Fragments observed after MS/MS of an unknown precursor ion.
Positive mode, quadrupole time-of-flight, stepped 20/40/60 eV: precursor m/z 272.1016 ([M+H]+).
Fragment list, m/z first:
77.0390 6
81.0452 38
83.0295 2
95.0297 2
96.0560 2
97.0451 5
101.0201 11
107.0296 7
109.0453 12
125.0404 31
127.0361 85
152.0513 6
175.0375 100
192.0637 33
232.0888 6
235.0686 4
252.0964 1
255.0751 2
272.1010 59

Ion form [M+H]+; neutral M computed as 272.1016 - 1.0073 = 271.0943.
25 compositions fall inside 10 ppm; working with C12H12F3N3O (+4.0 ppm; RDBE 7).
The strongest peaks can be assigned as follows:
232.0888 C12H11FN3O+, loss of F2H2
192.0637 C8H9F3NO+, loss of C4H4N2
175.0375 C8H6F3O+, loss of C4H7N3
152.0513 C8H7FNO+, loss of C4H6F2N2
125.0404 C7H6FO+, loss of C5H7F2N3
109.0453 C7H6F+, loss of C5H7F2N3O; fluorobenzyl
107.0296 C7H4F+, loss of C5H9F2N3O
81.0452 C4H5N2+, loss of C8H8F3NO
77.0390 C6H5+, loss of C6H8F3N3O; phenyl
Likely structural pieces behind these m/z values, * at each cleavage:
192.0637 *NCc1c(F)cccc1OC(F)F
175.0375 *Cc1c(F)cccc1OC(F)F
152.0513 *CNCc1c(F)cccc1O*
125.0404 *Cc1c(F)cccc1O*
Structure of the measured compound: {[2-(difluoromethoxy)-6-fluorophenyl]methyl}[(1H-pyrazol-3-yl)methyl]amine, C12H12F3N3O, Fc1cccc(OC(F)F)c1CNCc1cc[nH]n1.
